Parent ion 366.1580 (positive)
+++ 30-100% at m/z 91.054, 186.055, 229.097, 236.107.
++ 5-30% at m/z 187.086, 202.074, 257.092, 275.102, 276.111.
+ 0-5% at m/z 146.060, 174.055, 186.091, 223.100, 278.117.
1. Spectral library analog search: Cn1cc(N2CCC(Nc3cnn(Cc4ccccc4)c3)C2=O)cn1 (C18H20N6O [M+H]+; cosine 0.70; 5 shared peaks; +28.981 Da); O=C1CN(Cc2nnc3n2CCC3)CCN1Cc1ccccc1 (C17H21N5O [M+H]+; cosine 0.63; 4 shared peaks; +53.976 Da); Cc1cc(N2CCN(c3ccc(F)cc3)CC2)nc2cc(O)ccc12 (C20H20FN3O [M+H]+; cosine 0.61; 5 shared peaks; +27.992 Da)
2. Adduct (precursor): [M]+
3. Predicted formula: C21H22N2O4
4. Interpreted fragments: 229.097 C13H13N2O2+, 186.055 C11H8NO2+, 91.054 C7H7+
5. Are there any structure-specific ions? 91.054 = benzyl/tropylium
6. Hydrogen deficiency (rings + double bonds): 12
7. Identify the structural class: Carboxylic acids and derivatives / Amino acids, peptides, and analogues
8. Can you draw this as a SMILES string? C(Oc1ccc2ccn(CCC(=O)NC(C)C(=O)O)c2c1)c1ccccc1
9. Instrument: Orbitrap ID-X
10. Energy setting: NCE 30
